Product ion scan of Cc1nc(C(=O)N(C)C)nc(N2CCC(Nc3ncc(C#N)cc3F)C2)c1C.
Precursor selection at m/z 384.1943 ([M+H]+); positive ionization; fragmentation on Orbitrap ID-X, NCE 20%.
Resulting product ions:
mz: 100.0753 113.1068 247.1559 254.0722 384.1943
int: 0.04 0.11 0.03 0.09 1.00
